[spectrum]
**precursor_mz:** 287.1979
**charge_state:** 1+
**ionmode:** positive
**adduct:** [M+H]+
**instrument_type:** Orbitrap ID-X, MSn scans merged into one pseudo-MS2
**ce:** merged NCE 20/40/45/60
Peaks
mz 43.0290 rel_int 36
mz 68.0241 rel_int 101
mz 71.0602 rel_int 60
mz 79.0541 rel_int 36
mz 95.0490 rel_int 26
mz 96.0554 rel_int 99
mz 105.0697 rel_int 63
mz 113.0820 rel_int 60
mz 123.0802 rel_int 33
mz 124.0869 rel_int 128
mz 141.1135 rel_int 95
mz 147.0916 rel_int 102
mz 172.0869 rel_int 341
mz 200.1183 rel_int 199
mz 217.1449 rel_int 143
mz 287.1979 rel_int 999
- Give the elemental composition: C15H22N6
- PRECURSOR_FORMULA: C15H23N6+
- Assigned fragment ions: 105.0697 C8H9+
- Which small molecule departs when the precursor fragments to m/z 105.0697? C7H14N6
- Structural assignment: CCNc1nc(NCC)nc(Nc2cc(C)cc(C)c2)n1
